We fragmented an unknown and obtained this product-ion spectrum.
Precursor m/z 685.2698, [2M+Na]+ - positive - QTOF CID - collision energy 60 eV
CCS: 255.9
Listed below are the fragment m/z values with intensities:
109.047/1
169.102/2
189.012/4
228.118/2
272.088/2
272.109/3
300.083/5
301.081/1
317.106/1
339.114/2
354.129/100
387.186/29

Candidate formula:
C16H20F3NO3
Report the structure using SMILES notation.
COC1CC(CO)N(C(=O)c2ccc(CCC(F)(F)F)cc2)C1
